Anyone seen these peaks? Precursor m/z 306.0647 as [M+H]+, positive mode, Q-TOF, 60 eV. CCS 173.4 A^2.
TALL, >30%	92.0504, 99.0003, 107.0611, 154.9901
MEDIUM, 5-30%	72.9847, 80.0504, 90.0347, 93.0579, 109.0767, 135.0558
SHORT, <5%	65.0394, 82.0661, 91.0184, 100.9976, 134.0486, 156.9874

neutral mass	305.0567
candidate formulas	C14H12ClN3O3 (+2.3 ppm), C9H21Cl2N3S2 (+6.6 ppm), C10H13F5NO2P (-9.8 ppm); 62 CHNOPSFCl formulas within 10 ppm
formula	C14H12ClN3O3
fragments	154.9901 C7H4ClO2+; 107.0611 C6H7N2+; 99.0003 C5H4Cl+
groups	amide, phenol, urea, benzene ring, aryl chloride
smiles	NC(=O)Nc1ccc(NC(=O)c2c(O)cccc2Cl)cc1
